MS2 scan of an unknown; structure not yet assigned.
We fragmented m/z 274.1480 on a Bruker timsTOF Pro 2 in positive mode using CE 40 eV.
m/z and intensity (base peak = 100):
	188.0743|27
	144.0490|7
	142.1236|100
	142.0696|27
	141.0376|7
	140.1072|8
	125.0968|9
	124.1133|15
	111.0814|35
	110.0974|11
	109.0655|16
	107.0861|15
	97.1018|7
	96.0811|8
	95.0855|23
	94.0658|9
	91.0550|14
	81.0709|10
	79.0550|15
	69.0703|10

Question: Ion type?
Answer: [M+H]+
Question: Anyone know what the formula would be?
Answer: C13H23NO3S
Question: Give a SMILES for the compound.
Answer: CC1(C)CN(S(=O)(=O)CC2CCC2)C2COCC21
